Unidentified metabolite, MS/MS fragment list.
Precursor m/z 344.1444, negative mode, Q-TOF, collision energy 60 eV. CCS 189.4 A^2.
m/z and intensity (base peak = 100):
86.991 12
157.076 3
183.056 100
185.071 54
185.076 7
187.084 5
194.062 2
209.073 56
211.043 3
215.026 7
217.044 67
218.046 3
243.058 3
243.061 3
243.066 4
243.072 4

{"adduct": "[M-H]-", "formula": "C18H23N3O2S", "smiles": "[nH]1c(SC(C)C(=O)N(C)C(C)C)nc(=O)c(C)c1-c1ccccc1", "name": "N-methyl-2-[(5-methyl-4-oxo-6-phenyl-1,4-dihydropyrimidin-2-yl)sulfanyl]-N-(propan-2-yl)propanamide"}
